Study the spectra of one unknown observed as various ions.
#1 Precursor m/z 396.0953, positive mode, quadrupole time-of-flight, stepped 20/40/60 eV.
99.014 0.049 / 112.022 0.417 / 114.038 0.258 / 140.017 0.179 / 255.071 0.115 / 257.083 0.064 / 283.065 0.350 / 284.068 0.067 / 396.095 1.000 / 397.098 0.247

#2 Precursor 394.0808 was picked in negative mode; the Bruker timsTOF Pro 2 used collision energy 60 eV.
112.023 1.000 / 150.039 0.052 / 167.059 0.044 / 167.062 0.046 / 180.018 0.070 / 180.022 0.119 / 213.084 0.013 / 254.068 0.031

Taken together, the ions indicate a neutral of 395.0880 from 396.0953 as [M+H]+; 395.0881 from 394.0808 as [M-H]-.
Q: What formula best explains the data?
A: C19H17N5OS2
Q: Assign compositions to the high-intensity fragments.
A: from the [M-H]- precursor, 112.023 C5H6NS-
Q: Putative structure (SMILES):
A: CCc1ncc(C(=O)Nc2nc(-c3ccccc3)c(-c3nccn3C)s2)s1
Q: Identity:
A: 2-ethyl-N-[5-(1-methyl-1H-imidazol-2-yl)-4-phenyl-1,3-thiazol-2-yl]-1,3-thiazole-5-carboxamide
